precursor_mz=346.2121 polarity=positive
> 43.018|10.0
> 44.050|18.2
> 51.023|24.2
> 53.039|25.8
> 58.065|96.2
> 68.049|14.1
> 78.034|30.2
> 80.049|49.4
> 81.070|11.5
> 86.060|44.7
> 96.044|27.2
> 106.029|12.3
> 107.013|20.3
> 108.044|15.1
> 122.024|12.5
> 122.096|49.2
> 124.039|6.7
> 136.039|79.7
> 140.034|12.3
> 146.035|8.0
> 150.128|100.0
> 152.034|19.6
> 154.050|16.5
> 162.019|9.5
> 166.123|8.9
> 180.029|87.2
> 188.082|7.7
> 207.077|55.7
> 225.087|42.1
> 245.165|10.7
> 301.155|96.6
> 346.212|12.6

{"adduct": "[M+H]+", "candidate_formulas": "C19H27N3O3 (-1.2 ppm), C11H29ClFN7O2 (-2.0 ppm), C16H28FN3O4 (-4.5 ppm); 15 CHNOPSFCl formulas within 5 ppm", "formula": "C19H27N3O3", "fragments": "301.155 C17H21N2O3+; 207.077 C10H11N2O3+; 150.128 C10H16N+; 136.039 C7H6NO2+; 58.065 C3H8N+", "neutral_losses": "C2H7N (dimethylamine or ethylamine) to 301.155", "smiles": "CN(C)C(=O)Cn1cccc(C(=O)N2CCCC(C3CCC3)C2)c1=O", "instrument": "Orbitrap ID-X, MSn scans merged into one pseudo-MS2", "collision_energy": "stepped or merged NCE 20/30/40/60"}
